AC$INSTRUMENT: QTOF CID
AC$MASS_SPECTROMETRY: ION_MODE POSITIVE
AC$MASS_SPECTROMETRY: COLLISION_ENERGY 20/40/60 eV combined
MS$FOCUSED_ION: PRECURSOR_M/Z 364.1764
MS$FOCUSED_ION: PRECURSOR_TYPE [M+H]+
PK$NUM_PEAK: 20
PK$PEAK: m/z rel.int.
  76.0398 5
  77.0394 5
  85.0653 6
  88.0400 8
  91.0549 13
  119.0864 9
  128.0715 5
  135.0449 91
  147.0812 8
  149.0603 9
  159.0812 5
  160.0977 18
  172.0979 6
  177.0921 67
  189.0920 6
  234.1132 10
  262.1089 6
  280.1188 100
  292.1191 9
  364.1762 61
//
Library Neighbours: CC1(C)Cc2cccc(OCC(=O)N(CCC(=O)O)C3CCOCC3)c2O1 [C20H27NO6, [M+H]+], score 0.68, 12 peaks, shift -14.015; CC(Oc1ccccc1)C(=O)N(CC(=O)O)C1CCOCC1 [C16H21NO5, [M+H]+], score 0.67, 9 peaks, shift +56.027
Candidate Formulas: C13H26F4N3O2P (-2.1 ppm), C19H25NO6 (+2.6 ppm), C23H25NOS (+9.5 ppm); 54 CHNOPSFCl formulas within 10 ppm
Formula: C19H25NO6
Fragments: 292.1191 C15H18NO5+, 280.1188 C14H18NO5+, 234.1132 C13H16NO3+, 177.0921 C11H13O2+, 160.0977 C7H14NO3+, 149.0603 C9H9O2+, 135.0449 C8H7O2+, 91.0549 C7H7+
Name: 2-{2-[(2,2-dimethyl-2,3-dihydro-1-benzofuran-7-yl)oxy]-N-(oxan-4-yl)acetamido}acetic acid
Smiles: CC1(C)Cc2cccc(OCC(=O)N(CC(=O)O)C3CCOCC3)c2O1
